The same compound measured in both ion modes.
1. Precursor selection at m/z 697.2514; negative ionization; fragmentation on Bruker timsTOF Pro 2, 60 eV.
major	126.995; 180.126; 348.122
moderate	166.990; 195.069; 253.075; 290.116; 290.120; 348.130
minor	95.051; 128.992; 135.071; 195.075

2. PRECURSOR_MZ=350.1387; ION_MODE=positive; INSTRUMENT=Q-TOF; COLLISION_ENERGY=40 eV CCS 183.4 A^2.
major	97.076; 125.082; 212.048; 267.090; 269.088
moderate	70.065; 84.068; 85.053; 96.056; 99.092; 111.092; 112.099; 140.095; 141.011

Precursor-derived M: 349.1293 from 697.2514 as [2M-H]-, 349.1314 from 350.1387 as [M+H]+.
Q: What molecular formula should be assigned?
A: C16H20ClN5O2
Q: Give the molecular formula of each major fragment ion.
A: from the [M+H]+ precursor, 267.090 C13H16ClN2O2+, 212.048 C10H11ClNO2+, 125.082 C5H9N4+, 99.092 C5H11N2+, 97.076 C5H9N2+
Q: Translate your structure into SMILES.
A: Cc1nc(CN2CCN(C(=O)COc3ccc(Cl)cc3)CC2)n[nH]1
Q: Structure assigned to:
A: 2-(4-chlorophenoxy)-1-{4-[(5-methyl-1H-1,2,4-triazol-3-yl)methyl]piperazin-1-yl}ethan-1-one
